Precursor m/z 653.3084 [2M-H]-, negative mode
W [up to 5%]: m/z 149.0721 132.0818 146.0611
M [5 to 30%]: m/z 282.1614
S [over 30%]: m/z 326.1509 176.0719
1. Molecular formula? C18H21N3O3
2. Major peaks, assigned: 326.1509 C18H20N3O3-; 282.1614 C17H20N3O-; 176.0719 C10H10NO2-
3. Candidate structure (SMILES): Cc1nn(C)c(C)c1CC(=O)N1CC(CC(=O)O)c2ccccc21
4. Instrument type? Bruker timsTOF Pro 2
5. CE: 40 eV
6. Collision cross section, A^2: 251.4
